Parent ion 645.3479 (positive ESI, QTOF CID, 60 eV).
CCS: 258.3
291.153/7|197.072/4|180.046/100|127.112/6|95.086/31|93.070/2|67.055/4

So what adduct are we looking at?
[2M+H]+
What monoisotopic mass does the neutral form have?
322.1693
Neutral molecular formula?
C17H23FN2O3
What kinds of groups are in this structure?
amide, methoxy, benzene ring, aryl fluoride
Name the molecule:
3-acetamido-4-fluoro-N-(3-methoxy-2,2,3-trimethylcyclobutyl)benzamide
Structure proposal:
N(C(=O)c1ccc(F)c(NC(C)=O)c1)C1CC(C)(OC)C1(C)C
